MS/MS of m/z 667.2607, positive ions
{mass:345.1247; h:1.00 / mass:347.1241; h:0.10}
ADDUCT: [2M+Na]+
FORMULA: C16H22N2O3S
INSTRUMENT: Bruker timsTOF Pro 2
COLLISION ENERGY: 20 eV
CCS: 254.2
